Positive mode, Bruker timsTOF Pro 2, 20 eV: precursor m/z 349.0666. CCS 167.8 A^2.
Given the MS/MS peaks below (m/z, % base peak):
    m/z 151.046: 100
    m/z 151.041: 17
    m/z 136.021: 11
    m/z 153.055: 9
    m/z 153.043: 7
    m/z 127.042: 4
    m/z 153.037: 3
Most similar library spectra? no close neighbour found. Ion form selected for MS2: [M+H]+. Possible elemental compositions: C12H20F3O2PS2 (-0.3 ppm), C16H16N2O3S2 (-2.6 ppm), C10H14Cl2N8O2 (-6.8 ppm), C10H18F2N2O5S2 (-9.2 ppm); 129 CHNOPSFCl formulas within 10 ppm. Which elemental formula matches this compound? C16H16N2O3S2. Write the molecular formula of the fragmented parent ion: C16H17N2O3S2+. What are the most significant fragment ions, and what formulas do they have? 151.046 C8H9NS+; 136.021 C7H6NS+. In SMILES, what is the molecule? CC(=O)Nc1ccc(S(=O)(=O)N2CCSc3ccccc32)cc1. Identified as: N-[4-(3,4-dihydro-2H-1,4-benzothiazine-4-sulfonyl)phenyl]acetamide.
